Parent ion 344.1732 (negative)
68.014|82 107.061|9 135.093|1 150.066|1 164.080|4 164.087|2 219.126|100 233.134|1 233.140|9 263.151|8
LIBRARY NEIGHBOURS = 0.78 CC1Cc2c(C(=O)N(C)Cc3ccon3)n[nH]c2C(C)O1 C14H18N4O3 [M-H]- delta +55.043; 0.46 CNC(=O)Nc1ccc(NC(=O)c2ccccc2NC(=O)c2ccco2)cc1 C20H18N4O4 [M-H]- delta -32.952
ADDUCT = [M-H]-
FORMULA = C17H23N5O3
PRECURSOR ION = C17H22N5O3-
FRAGMENTS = 263.151 C13H19N4O2-; 233.140 C12H17N4O-; 219.126 C11H15N4O-; 107.061 C6H7N2-; 68.014 C3H2NO-
SMILES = C(=O)(c1n[nH]c2c1CC(C)OC2C)N1CCN(Cc2ccon2)CC1
INSTRUMENT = Bruker timsTOF Pro 2
COLLISION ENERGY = 40 eV
CCS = 192.7
